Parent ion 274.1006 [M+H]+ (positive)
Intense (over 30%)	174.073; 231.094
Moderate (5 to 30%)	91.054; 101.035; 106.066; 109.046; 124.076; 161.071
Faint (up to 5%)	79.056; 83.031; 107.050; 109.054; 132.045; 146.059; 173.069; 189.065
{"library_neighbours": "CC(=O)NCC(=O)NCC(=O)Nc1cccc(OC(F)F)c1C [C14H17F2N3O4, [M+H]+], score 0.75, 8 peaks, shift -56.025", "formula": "C11H13F2N3O3", "smiles": "Cc1c(NC(=O)CNC(N)=O)cccc1OC(F)F", "instrument": "Bruker timsTOF Pro 2", "collision_energy": "20/40/60 eV combined", "ccs": "222.1"}
